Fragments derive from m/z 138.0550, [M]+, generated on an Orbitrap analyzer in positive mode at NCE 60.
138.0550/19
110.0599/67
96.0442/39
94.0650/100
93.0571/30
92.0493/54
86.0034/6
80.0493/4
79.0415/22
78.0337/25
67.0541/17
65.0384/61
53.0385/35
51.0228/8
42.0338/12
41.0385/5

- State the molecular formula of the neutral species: C7H8NO2+
- Annotate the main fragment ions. 110.0599 C6H8NO+; 96.0442 C5H6NO+; 94.0650 C6H8N+; 93.0571 C6H7N+; 92.0493 C6H6N+; 80.0493 C5H6N+; 79.0415 C5H5N+; 78.0337 C5H4N+
- Please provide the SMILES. c1(C(=O)O)ccc[n+](C)c1
- Known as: Trigonelline
- Which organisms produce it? Coffea arabica, Schumanniophyton magnificum and 35 more
